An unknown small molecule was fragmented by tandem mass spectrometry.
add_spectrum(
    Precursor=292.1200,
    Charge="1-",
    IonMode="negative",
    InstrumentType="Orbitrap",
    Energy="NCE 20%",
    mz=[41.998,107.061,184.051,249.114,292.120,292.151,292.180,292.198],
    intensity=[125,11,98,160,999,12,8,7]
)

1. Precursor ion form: [M-H]-
2. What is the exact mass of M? 293.1277
3. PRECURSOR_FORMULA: C16H14N5O-
4. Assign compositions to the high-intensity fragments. 184.051 C10H6N3O-, 41.998 CNO-
5. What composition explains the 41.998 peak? CNO-
6. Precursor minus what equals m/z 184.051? C6H8N2
7. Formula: C16H15N5O
8. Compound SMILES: O=C(Nc1cccc(-c2ccn[nH]2)c1)c1n[nH]c2c1CCC2
